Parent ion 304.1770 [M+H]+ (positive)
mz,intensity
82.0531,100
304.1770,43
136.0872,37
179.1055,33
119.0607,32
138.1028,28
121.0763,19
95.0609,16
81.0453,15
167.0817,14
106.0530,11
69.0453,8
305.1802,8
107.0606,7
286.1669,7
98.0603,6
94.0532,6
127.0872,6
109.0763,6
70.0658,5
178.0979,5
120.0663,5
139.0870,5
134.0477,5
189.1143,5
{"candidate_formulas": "C15H21N5O2 (+0.7 ppm), C9H23F2N5O4 (-6.9 ppm), C15H26FNO2S (+9.5 ppm); 14 CHNOPSFCl formulas within 10 ppm", "formula": "C15H21N5O2", "smiles": "Cc1nn(C)c(C)c1OCC(=O)N1CCCC1c1ncc[nH]1", "instrument": "Bruker timsTOF Pro 2", "collision_energy": "stepped 20/40/60 eV", "ccs": "165.7"}
